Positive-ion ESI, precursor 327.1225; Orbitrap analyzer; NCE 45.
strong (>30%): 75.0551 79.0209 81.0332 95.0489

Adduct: [M+H-H2O]+
What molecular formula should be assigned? C19H20O6
Determine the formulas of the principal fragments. 95.0489 C6H7O+; 81.0332 C5H5O+
2D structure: CC1C(O)C2OC(=O)C3=C2C(CCC3)C12CC(c1ccoc1)OC2=O
Structure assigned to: Teucrin A
Natural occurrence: Teucrium chamaedrys, Teucrium divaricatum, Teucrium webbianum, Teucrium polium and 3 more
